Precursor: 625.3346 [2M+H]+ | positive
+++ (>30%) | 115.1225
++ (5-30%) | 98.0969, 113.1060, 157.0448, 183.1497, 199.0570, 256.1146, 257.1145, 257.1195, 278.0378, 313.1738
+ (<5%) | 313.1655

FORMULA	C16H22F2N2O2
SMILES	c1cc(OCCCC(=O)N2CC(C)NC(C)C2)c(F)cc1F
INSTRUMENT	Bruker timsTOF Pro 2
COLLISION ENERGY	60 eV
CCS	243.4
